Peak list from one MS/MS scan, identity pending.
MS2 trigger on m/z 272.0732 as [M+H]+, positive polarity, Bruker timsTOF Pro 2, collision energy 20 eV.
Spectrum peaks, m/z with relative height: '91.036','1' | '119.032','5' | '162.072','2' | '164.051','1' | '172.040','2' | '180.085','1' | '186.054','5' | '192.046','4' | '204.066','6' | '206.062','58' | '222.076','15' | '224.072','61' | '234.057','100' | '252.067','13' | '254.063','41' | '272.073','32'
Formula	C12H11F2NO4
Groups	carboxylic acid; amide; phenol; benzene ring
Name	5-(2,2-difluoro-1-methylcyclopropaneamido)-2-hydroxybenzoic acid
Smiles	CC1(C(=O)Nc2ccc(O)c(C(=O)O)c2)CC1(F)F
